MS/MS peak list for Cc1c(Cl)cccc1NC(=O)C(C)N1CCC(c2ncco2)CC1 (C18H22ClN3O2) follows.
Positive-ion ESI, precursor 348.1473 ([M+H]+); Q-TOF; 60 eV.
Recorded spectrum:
m/z = 94.066; 108.045; 108.081; 110.061; 110.097; 122.061; 136.076; 179.118
int = 8; 13; 14; 20; 66; 100; 53; 58
annotation = C6H8N+; C6H6NO+; C7H10N+; C6H8NO+; C7H12N+; C7H8NO+; C8H10NO+; C10H15N2O+
Ion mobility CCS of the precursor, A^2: 184.6
